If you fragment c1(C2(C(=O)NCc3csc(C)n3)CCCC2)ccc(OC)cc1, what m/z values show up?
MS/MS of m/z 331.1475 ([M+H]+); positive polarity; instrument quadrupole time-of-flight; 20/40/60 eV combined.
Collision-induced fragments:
intense (> 30 %) at m/z 121.065 / 175.113.
moderate (5–30 %) at m/z 91.054 / 331.148.
faint (≤ 5 %) at m/z 67.054 / 77.039 / 112.022 / 134.073.
Collision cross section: 181.3
